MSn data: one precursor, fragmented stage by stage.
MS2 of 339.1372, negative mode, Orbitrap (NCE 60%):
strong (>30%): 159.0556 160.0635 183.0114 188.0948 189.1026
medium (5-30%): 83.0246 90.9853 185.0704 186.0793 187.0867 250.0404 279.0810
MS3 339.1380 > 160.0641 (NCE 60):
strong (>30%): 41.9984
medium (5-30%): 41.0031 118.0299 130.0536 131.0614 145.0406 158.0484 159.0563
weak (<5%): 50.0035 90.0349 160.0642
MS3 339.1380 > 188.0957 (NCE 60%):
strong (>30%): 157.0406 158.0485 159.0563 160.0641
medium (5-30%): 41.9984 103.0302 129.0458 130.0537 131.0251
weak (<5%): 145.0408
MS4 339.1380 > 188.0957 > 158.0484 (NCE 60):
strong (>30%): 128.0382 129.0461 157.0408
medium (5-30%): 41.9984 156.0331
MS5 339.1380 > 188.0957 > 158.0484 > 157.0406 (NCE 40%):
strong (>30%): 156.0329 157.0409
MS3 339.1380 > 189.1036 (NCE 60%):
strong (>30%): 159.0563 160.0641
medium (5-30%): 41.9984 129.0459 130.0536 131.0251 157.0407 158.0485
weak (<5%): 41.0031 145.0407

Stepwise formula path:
C16H23N2O4S- -(C7H15O3S)-> C9H8N2O-
C16H23N2O4S- -(C5H11O3S)-> C11H12N2O- -(C2H6)-> C9H6N2O- -(H)-> C9H5N2O-
C16H23N2O4S- -(C5H10O3S)-> C11H13N2O-
adduct: [M-H]-
formula: C16H24N2O4S
smiles: C(CS(=O)(=O)Nc1ccc2c(c1)CCC(=O)N2CC)OC(C)C
